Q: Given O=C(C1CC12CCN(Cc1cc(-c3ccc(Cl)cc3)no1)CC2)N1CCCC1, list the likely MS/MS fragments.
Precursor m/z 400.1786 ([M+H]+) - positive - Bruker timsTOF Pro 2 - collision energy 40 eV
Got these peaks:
big peaks [above 30% of base peak]: 98.0604,150.0916,152.1074,164.0267,180.1386,192.0215,192.1389,221.0484,221.1653
mid-size peaks [5-30%]: 72.0810,84.0809,122.0966,178.1230,235.0634,301.1098,329.1049
